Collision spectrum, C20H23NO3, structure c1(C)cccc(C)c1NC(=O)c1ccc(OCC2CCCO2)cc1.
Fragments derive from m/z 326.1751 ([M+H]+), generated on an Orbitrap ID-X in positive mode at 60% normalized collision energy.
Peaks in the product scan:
43.0176[22] C2H3O+
67.0537[8] C5H7+
85.0643[24] C5H9O+
121.0279[100] C7H5O2+
122.0961[7] C8H12N+
